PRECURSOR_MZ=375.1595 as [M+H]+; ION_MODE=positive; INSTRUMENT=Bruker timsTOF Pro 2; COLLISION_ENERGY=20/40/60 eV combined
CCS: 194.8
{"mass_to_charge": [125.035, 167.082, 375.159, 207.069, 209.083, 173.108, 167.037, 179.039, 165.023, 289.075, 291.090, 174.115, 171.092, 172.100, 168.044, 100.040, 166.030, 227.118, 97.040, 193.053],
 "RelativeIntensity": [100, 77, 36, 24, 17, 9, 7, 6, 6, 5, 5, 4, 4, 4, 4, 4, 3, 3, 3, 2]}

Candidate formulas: C19H23ClN4O2 (+3.4 ppm), C24H23ClN2 (-7.4 ppm), C9H27ClN10S2 (-7.4 ppm); 100 CHNOPSFCl formulas within 10 ppm. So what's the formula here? C19H23ClN4O2. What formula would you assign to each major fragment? 207.069 C11H12ClN2+, 167.082 C8H11N2O2+, 125.035 C5H5N2O2+. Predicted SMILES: CC(C)c1noc(CCC(=O)N2CCN(C3CC3)c3ccc(Cl)cc32)n1.
